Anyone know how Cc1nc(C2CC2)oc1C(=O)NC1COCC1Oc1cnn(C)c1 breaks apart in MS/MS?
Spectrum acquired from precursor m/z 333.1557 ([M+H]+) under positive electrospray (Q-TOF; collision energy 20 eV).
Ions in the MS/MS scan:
**abundant** 150.0558 [C8H8NO2+] / 167.0819 [C8H11N2O2+] / 333.1564 [C16H21N4O4+]
**less abundant** 122.0608 [C7H8NO+] / 149.0713 [C8H9N2O+] / 315.1454 [C16H19N4O3+]
**low abundance** 124.0757 [C7H10NO+] / 219.1132 [C12H15N2O2+]
Ion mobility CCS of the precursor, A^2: 179.5
